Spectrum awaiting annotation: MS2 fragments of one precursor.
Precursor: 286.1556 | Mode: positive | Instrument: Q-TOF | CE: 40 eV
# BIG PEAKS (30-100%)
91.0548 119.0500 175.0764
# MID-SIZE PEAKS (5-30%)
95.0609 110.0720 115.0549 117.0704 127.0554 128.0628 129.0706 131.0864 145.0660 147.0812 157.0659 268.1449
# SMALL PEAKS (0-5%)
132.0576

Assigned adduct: [M+H]+. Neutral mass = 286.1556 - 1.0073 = 285.1483 Da.
There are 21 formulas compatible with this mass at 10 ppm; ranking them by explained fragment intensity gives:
C16H19N3O2 +2.1 ppm, 100%
C9H16FN9O +7.5 ppm, 100%
C11H20ClN7 +5.1 ppm, 83%
Coverage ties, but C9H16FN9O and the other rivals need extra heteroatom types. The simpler C16H19N3O2 is right (+2.1 ppm; RDBE 9).
Main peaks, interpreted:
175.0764 C11H11O2+, loss of C5H9N3
157.0659 C11H9O+, loss of C5H11N3O
145.0660 C10H9O+, loss of C6H11N3O
131.0864 C10H11+, loss of C6H9N3O2
129.0706 C10H9+, loss of C6H11N3O2
119.0500 C8H7O+, loss of C8H13N3O
91.0548 C7H7+, loss of C9H13N3O2; benzyl/tropylium
Everything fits Cc1[nH]nc(C)c1NC(=O)c1cccc(C2CCOC2)c1, a C16H19N3O2 molecule.
